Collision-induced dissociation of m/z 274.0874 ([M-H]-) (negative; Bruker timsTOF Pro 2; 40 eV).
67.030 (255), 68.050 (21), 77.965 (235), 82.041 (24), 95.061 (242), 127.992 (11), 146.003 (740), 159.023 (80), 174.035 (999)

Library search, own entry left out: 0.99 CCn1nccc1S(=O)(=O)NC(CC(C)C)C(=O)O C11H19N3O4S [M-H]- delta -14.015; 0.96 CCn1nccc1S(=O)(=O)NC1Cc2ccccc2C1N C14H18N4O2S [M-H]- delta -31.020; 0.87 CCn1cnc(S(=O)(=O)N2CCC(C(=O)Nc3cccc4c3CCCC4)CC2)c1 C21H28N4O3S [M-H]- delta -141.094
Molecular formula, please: C10H17N3O4S
Fragmentation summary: 174.035 C5H8N3O2S-, 146.003 C3H4N3O2S-, 95.061 C5H7N2-, 77.965 NO2S-, 67.030 C3H3N2-
Name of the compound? 2-(1-ethyl-1H-pyrazole-5-sulfonamido)-3-methylbutanoic acid
Propose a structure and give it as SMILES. c1cnn(CC)c1S(=O)(=O)NC(C(=O)O)C(C)C
